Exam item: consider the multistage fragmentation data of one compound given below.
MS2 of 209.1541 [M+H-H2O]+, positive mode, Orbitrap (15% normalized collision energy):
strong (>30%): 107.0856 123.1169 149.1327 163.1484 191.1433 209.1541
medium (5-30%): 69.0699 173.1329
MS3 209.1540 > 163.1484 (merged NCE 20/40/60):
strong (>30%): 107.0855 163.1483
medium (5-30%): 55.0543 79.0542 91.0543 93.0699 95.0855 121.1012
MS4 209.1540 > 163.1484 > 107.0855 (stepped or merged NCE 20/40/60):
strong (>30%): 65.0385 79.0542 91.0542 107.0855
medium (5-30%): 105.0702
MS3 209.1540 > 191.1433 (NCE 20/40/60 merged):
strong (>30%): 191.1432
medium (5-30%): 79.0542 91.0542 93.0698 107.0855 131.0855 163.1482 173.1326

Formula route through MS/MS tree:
C13H21O2+ -(CH2O2)-> C12H19+ -(C4H8)-> C8H11+
C13H21O2+ -(H2O)-> C13H19O+
{"formula": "C13H22O3", "smiles": "CC(O)C(C)CCCCCC1C=CC(=O)O1", "name": "(2S)-2-[(6S)-7-hydroxy-6-methyloctyl]-2H-furan-5-one", "reported_from": "Streptomyces albidoflavus, Streptomyces koyangensis, Streptomyces coelicolor"}
